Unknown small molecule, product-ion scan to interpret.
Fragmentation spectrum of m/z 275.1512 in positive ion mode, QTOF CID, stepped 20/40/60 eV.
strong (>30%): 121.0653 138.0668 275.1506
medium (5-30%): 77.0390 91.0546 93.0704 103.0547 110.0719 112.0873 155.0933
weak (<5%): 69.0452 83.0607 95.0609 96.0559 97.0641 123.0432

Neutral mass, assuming [M+H]+: 275.1512 - 1.0073 = 274.1439 Da.
Got 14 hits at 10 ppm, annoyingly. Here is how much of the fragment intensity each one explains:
C11H19FN4O3 -0.7 ppm, 93%
C12H23N2O3P -2.6 ppm, 93%
C14H18N4O2 +3.5 ppm, 100%
C9H19ClN8 +6.6 ppm, 93%
C9H16F2N8 -9.8 ppm, 100%
Spectrum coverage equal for C14H18N4O2 and C9H16F2N8. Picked C14H18N4O2, +3.5 ppm, RDBE 8.
Reading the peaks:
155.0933 C6H11N4O+, loss of C8H8O
138.0668 C6H8N3O+, loss of C8H11NO
121.0653 C8H9O+, loss of C6H10N4O
112.0873 C5H10N3+, loss of C9H9NO2
103.0547 C8H7+, loss of C6H12N4O2
91.0546 C7H7+, loss of C7H12N4O2; benzyl/tropylium
77.0390 C6H5+, loss of C8H14N4O2; phenyl
Putative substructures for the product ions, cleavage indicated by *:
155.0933 *NC(=O)Nc1cc(C)n(C)n1
138.0668 *C(=O)Nc1cc(C)n(C)n1
121.0653 *CCc1ccc(O)cc1
112.0873 *Nc1cc(C)n(C)n1
Formula C14H18N4O2 - structure Cc1cc(NC(=O)NCCc2ccc(O)cc2)nn1C.
